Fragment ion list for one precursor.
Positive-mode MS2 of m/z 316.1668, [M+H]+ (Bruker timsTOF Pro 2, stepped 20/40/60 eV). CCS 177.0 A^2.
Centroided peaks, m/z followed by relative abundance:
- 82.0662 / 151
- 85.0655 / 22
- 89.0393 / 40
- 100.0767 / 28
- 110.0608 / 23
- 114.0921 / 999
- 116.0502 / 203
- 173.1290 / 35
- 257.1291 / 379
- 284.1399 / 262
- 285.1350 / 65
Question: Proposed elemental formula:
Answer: C17H21N3O3
Question: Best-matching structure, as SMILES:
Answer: CNC(=O)C1(COC)CCCN1C(=O)Cc1ccc(C#N)cc1
Question: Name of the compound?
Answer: 1-[2-(4-cyanophenyl)acetyl]-2-(methoxymethyl)-N-methylpyrrolidine-2-carboxamide
